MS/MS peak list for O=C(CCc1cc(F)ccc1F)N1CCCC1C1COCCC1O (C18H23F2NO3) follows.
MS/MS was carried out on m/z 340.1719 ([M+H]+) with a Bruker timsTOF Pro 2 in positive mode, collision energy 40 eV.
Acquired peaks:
• 70.0659 → 0.62 "C4H8N+",
• 121.0455 → 0.11,
• 124.1127 → 0.56 "C8H14N+",
• 134.0966 → 0.11 "C9H12N+",
• 136.1126 → 0.35 "C9H14N+",
• 141.0515 → 0.84 "C8H7F2+",
• 154.1231 → 1.00 "C9H16NO+"
Ion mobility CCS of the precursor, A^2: 170.1
